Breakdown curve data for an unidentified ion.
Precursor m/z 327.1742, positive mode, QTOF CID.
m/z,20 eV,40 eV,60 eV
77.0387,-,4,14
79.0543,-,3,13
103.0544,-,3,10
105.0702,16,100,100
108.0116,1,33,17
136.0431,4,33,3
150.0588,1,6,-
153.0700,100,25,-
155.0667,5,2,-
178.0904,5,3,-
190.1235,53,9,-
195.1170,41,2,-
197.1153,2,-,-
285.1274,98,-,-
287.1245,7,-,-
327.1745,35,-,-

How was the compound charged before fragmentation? [M+H]+
Assigned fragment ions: 285.1274 C13H21N2O3S+, 190.1235 C12H16NO+, 136.0431 C4H10NO2S+, 108.0116 C2H6NO2S+, 105.0702 C8H9+, 79.0543 C6H7+, 77.0387 C6H5+
Composition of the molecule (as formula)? C16H26N2O3S
Top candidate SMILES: Cc1ccccc1CC(=O)NCCCN(C(C)C)S(C)(=O)=O
